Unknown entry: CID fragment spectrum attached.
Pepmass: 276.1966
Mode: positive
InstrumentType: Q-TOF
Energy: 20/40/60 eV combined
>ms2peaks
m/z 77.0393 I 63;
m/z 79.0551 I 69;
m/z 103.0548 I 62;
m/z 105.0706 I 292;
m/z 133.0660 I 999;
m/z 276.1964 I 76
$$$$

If [M+H]+ is correct, the neutral compound is 276.1966 - 1.0073 = 275.1893 Da.
Against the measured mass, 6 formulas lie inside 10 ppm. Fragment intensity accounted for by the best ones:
C10H25N7S +0.4 ppm, 5%
C17H25NO2 +2.9 ppm, 100%
C12H26ClN5 +6.0 ppm, 67%
Scoring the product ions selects C17H25NO2 (mass error +2.9 ppm, RDBE 6).
Taking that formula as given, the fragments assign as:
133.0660 C9H9O+, loss of C8H17NO
105.0706 C8H9+, loss of C9H17NO2
103.0548 C8H7+, loss of C9H19NO2
79.0551 C6H7+, loss of C11H19NO2
77.0393 C6H5+, loss of C11H21NO2; phenyl
Structural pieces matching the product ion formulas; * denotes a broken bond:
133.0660 *C(=O)c1ccc(C)cc1C
105.0706 *c1ccc(C)cc1C
103.0548 *c1ccc(C)cc1C
Record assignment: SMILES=Cc1ccc(C(=O)NC(C)CCC2CCCO2)c(C)c1; formula=C17H25NO2
